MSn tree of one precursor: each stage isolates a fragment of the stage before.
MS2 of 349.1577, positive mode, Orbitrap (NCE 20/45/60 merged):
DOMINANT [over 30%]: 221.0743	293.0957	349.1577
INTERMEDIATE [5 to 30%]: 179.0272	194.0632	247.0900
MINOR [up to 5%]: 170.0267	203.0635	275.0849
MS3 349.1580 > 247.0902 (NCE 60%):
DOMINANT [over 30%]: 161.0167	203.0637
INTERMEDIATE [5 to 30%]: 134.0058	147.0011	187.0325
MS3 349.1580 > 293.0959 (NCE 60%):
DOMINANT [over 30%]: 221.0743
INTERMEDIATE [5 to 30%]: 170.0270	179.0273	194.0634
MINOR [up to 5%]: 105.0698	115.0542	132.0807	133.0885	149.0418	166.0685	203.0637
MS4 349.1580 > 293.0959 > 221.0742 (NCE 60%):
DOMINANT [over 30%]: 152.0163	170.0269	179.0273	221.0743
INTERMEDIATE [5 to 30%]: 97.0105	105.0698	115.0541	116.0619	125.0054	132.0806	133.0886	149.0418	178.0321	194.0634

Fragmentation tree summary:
C18H25N2O3S+ -(C5H10O2)-> C13H15N2OS+
C18H25N2O3S+ -(C4H8)-> C14H17N2O3S+ -(C3H4O2)-> C11H13N2OS+
Question: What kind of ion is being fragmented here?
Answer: [M+H]+
Question: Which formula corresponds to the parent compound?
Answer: C18H24N2O3S
Question: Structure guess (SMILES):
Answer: CCCCOC(=O)C(C)n1cnc2sc3c(c2c1=O)CCC(C)C3
